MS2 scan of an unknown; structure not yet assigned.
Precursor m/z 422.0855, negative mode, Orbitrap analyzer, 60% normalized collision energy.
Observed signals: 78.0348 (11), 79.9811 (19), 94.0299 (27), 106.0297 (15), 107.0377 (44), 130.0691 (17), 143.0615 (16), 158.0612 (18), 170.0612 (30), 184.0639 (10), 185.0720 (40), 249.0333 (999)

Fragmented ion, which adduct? [M-H]-. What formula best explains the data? C18H21N3O5S2. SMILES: CC1(C)SCCN(S(=O)(=O)c2ccc(Oc3ccncc3)cc2)C1C(=O)NO. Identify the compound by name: Prinomastat.
